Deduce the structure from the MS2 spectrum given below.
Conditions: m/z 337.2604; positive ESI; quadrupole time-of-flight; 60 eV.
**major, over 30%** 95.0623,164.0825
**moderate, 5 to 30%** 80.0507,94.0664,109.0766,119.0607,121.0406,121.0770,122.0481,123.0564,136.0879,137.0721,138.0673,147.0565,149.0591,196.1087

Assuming [M+H]+, what neutral mass results? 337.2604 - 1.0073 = 336.2531 Da.
Candidate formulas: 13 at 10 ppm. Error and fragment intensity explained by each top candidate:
C18H32N4O2 +1.8 ppm, 98%
C13H33ClN8 +4.3 ppm, 38%
C16H31F3N4 +9.0 ppm, 49%
C14H28N10 +9.8 ppm, 88%
m/z 123.0564 fits C6H7N2O+ from C18H32N4O2 but has no sub-formula in C14H28N10.
With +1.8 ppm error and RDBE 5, C18H32N4O2 fits the fragments better than the alternatives.
Identify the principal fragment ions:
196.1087 C9H14N3O2+, loss of C9H19N
164.0825 C8H10N3O+, loss of C10H23NO
138.0673 C6H8N3O+, loss of C12H25NO
123.0564 C6H7N2O+, loss of C12H26N2O
95.0623 C5H7N2+, loss of C13H26N2O2
Bond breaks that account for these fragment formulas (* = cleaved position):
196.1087 *C(=O)Nc1c(C)nn(CCOC)c1C
164.0825 *CCn1nc(C)c(NC(*)=O)c1C
138.0673 *C(=O)Nc1c(C)nn(*)c1C
95.0623 *c1c(C)nn(*)c1C
Conclusion: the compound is COCCn1nc(C)c(NC(=O)NCC2(C)CCCCCC2)c1C, formula C18H32N4O2.
